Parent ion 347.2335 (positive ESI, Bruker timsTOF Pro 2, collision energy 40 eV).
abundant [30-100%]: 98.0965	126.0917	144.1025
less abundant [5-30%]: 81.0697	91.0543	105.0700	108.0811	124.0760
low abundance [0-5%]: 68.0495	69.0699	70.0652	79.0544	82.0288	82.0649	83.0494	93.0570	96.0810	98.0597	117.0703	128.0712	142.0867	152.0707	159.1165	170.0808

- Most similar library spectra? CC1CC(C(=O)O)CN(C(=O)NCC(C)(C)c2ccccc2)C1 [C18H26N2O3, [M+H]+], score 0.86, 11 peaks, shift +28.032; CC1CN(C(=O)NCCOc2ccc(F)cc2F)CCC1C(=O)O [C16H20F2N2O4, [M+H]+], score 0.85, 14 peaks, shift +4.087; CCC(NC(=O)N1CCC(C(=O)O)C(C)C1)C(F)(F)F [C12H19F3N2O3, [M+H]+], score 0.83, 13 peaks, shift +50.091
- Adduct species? [M+H]+
- Elemental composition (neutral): C20H30N2O3
- Proposed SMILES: C1C(C)C(C(=O)O)CCN1C(=O)NCC(Cc1ccccc1)C(C)C
